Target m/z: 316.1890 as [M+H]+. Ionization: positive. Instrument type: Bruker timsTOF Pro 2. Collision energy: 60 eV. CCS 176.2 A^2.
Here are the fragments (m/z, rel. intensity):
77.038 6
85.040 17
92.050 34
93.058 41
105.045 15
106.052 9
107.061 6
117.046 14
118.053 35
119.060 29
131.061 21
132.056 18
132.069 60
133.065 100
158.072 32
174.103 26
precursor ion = C15H22N7O+
formula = C15H21N7O
smiles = CCC(Nc1nnnn1-c1ccccc1)C(=O)N1CCC(N)C1
name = 1-(3-aminopyrrolidin-1-yl)-2-[(1-phenyl-1H-1,2,3,4-tetrazol-5-yl)amino]butan-1-one
